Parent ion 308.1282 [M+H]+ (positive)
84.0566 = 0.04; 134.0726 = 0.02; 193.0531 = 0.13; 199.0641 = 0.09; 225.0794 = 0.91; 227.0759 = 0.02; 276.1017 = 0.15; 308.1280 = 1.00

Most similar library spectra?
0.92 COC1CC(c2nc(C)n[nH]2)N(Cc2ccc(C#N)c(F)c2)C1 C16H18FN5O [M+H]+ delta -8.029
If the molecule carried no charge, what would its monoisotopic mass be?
307.1200
Which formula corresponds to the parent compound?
C14H18ClN5O
Loss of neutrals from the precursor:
CH4O (methanol) to 276.1017
Structure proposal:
COC1CC(c2nc(C)n[nH]2)N(Cc2ccncc2Cl)C1
Instrument:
Bruker timsTOF Pro 2
Collision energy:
20 eV
